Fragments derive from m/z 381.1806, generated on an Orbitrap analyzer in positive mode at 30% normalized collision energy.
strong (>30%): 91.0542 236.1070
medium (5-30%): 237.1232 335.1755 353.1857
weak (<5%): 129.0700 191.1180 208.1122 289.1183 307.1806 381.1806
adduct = [M+H]+
formula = C22H24N2O4
groups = carboxylic acid, amide, benzene ring, indole
smiles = CC(C)C(NC(=O)Cn1ccc2cc(OCc3ccccc3)ccc21)C(=O)O
